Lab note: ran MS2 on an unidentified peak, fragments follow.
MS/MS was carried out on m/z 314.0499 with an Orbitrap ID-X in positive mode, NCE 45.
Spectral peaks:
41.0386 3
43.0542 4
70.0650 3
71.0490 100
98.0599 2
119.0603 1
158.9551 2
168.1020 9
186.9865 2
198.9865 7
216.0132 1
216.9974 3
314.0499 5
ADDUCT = [M+H]+
FORMULA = C12H16BrN3O2
SMILES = O=C(C1CCCO1)N1CC(Cn2cc(Br)cn2)C1
